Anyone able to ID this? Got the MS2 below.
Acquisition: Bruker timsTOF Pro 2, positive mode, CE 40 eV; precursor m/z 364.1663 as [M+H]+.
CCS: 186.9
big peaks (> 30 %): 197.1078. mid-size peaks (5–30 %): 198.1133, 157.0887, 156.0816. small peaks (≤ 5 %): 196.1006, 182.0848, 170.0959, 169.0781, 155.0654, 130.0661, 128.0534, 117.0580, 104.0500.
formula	C21H21N3O3
rdbe	13
groups	amide; benzene ring; pyrazole
smiles	NC(=O)COc1ccc(OCc2nn(-c3ccccc3)c3c2CCC3)cc1
